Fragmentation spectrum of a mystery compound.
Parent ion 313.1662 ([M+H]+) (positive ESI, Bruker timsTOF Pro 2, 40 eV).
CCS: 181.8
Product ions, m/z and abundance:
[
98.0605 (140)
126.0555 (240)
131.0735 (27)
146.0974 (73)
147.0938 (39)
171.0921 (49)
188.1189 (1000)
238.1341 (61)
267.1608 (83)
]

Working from [M+H]+: M = 313.1662 - 1.0073 = 312.1589 Da.
Against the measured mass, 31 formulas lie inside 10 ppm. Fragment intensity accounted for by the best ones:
C8H22FN8O2P +0.6 ppm, 100%
C17H20N4O2 +1.0 ppm, 100%
C14H21FN4O3 -2.7 ppm, 97%
Coverage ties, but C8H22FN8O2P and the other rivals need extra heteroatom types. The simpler C17H20N4O2 is right (+1.0 ppm; RDBE 10).
Sub-formulas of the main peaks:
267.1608 C16H19N4+, loss of CH2O2
238.1341 C15H16N3+, loss of C2H5NO2
188.1189 C11H14N3+, loss of C6H7NO2
171.0921 C11H11N2+, loss of C6H10N2O2
126.0555 C6H8NO2+, loss of C11H13N3
98.0605 C5H8NO+, loss of C12H13N3O
Hit: N-[3-(3,5-dimethylphenyl)-1H-pyrazol-5-yl]-2-oxopiperidine-4-carboxamide, C17H20N4O2, Cc1cc(C)cc(-c2cc(NC(=O)C3CCNC(=O)C3)[nH]n2)c1
